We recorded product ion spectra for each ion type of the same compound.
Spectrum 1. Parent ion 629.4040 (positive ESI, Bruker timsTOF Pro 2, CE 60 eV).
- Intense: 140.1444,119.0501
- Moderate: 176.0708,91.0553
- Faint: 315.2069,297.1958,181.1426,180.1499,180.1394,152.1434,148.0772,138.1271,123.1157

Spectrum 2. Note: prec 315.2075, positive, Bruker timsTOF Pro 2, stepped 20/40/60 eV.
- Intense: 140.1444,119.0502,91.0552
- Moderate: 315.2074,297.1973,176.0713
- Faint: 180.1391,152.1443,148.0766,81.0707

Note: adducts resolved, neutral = 314.1984 from 629.4040 as [2M+H]+, 314.2002 from 315.2075 as [M+H]+.
1. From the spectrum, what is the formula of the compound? C19H26N2O2
2. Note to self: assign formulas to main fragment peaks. from the [M+H]+ precursor, 297.1973 C19H25N2O+; 176.0713 C10H10NO2+; 140.1444 C9H18N+; 119.0502 C8H7O+; 91.0552 C7H7+
3. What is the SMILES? Cc1ccccc1C(=O)NCC(=O)N1CCC2(CCC(C)C2)C1
